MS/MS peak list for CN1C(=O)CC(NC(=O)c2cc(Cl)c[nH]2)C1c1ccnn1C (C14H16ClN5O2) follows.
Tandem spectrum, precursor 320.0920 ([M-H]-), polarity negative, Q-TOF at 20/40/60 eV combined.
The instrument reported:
{"ms2": [[99.996, 17, "C4H3ClN-"], [124.991, 3, "C5H2ClN2-"], [143.002, 100, "C5H4ClN2O-"], [320.092, 29, "C14H15ClN5O2-"]]}
CCS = 176.4
